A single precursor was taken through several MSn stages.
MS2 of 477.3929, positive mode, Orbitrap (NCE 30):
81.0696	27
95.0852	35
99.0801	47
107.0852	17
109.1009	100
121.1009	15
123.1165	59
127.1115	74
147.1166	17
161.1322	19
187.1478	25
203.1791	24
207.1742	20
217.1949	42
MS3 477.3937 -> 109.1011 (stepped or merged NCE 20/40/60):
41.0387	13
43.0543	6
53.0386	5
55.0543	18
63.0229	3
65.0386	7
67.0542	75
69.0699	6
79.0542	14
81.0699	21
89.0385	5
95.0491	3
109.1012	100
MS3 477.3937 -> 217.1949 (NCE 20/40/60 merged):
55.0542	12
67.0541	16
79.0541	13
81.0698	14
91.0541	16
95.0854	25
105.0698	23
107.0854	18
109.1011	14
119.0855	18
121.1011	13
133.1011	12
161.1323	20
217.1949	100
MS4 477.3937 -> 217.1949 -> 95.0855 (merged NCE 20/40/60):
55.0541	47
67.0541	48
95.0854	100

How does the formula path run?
C30H53O4+ -(C22H40O4)-> C8H13+
C30H53O4+ -(C14H28O4)-> C16H25+ -(C9H14)-> C7H11+
Which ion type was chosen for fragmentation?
[M+H]+
So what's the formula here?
C30H52O4
Biosynthetic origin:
Terpenoids; Triterpenoids; Dammarane and Protostane triterpenoids
Structure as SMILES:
CC1(C)CCCC(C)(C2CCC3(C)C2C(O)CC2C4(C)CCC(O)C(C)(C)C4C(O)CC23C)O1
Can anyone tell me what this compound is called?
Panaxatriol
